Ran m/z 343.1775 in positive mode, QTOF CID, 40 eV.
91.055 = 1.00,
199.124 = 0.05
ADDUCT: [M+H]+
FORMULA: C18H22N4O3
GROUPS: amide; lactam; benzene ring; morpholine; pyrazole
SMILES: Cn1cc(CCNC(=O)C2COCC(=O)N2Cc2ccccc2)cn1
